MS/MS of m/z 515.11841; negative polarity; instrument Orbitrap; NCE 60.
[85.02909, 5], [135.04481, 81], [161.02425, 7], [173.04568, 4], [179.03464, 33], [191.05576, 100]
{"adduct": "[M-H]-", "candidate_formulas": "C25H24O12 (-2.1 ppm), C20H28Cl2F6O4 (-2.3 ppm), C19H23ClF2N8O3S (-2.6 ppm); 286 CHNOPSFCl formulas within 5 ppm", "formula": "C25H24O12", "precursor_ion": "C25H23O12-", "fragments": "191.05576 C7H11O6-, 179.03464 C9H7O4-, 173.04568 C7H9O5-, 161.02425 C9H5O3-, 135.04481 C8H7O2-, 85.02909 C4H5O2-", "name": "Dicaffeoylquinic acid", "smiles": "O=C(C=Cc1ccc(O)c(O)c1)OC1CC(O)(C(=O)O)CC(OC(=O)C=Cc2ccc(O)c(O)c2)C1O"}
